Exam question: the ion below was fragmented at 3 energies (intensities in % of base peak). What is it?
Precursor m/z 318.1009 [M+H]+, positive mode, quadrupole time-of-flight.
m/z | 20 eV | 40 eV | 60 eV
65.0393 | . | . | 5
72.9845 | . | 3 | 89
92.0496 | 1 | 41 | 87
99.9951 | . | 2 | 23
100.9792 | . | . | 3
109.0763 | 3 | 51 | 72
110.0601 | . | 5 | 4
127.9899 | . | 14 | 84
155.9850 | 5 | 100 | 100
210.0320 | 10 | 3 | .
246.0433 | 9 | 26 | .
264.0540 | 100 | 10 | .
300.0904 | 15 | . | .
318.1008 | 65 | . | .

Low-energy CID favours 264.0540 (C12H11ClN3O2+), whereas high-energy CID favours 155.9850 (C6H3ClNO2+).
- Main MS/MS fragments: 300.0904 C16H15ClN3O+, 264.0540 C12H11ClN3O2+, 246.0433 C12H9ClN3O+, 155.9850 C6H3ClNO2+, 127.9899 C5H3ClNO+, 109.0763 C6H9N2+, 99.9951 C4H3ClN+, 92.0496 C6H6N+
- Molecular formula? C16H16ClN3O2
- SMILES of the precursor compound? Cc1ccnc(NC(=O)c2cnc(OCC3CC3)c(Cl)c2)c1
- State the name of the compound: 5-chloro-6-(cyclopropylmethoxy)-N-(4-methylpyridin-2-yl)pyridine-3-carboxamide
